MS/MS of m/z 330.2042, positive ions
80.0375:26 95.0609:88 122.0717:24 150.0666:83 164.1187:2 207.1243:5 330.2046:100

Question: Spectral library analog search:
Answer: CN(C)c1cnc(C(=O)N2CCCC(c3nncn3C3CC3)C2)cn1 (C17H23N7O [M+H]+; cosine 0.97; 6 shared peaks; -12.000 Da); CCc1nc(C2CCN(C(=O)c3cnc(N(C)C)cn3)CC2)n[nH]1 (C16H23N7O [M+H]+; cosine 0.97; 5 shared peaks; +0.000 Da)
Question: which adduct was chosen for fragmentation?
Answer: [M+H]+
Question: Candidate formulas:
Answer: C16H23N7O (+1.6 ppm), C15H28ClN5O (-4.0 ppm), C21H25F2N (+4.3 ppm); 23 CHNOPSFCl formulas within 10 ppm
Question: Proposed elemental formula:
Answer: C16H23N7O
Question: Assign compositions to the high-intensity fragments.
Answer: 207.1243 C10H15N4O+, 150.0666 C7H8N3O+, 122.0717 C6H8N3+, 95.0609 C5H7N2+, 80.0375 C4H4N2+
Question: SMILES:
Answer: CCn1cnnc1C1CCCN(C(=O)c2cnc(N(C)C)cn2)C1
Question: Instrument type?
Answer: Bruker timsTOF Pro 2
Question: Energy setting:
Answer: stepped 20/40/60 eV
Question: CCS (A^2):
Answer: 181.7
